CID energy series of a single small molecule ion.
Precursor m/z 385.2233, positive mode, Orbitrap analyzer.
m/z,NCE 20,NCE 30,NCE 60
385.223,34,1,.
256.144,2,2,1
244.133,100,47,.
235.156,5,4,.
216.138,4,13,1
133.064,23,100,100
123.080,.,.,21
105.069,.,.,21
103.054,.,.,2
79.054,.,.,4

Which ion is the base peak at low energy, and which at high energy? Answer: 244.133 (C15H18NO2+) and 133.064 (C9H9O+), respectively.
ADDUCT: [M+H]+
FRAGMENTS: 244.133 C15H18NO2+, 216.138 C14H18NO+, 133.064 C9H9O+, 105.069 C8H9+
FORMULA: C21H28N4O3
SMILES: COCCn1ccc(NC(=O)C2CCCN(C(=O)c3cc(C)cc(C)c3)C2)n1
